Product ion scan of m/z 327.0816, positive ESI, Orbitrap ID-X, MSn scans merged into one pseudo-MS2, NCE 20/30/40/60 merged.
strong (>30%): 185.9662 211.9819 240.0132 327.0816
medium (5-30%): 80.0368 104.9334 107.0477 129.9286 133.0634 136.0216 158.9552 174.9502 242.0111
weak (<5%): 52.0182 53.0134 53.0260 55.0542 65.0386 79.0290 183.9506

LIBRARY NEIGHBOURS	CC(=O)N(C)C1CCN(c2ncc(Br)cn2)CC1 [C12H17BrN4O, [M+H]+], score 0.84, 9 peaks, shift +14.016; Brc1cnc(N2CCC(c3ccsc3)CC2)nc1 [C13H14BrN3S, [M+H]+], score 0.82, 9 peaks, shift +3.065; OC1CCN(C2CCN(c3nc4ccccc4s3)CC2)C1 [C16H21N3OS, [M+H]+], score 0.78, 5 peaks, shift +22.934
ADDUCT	[M+H]+
NEUTRAL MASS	326.0742
FORMULA	C13H19BrN4O
SMILES	c1nc(N2CCC(N3CCC(O)C3)CC2)ncc1Br
NAME	1-[1-(5-Bromopyrimidin-2-yl)piperidin-4-yl]pyrrolidin-3-ol
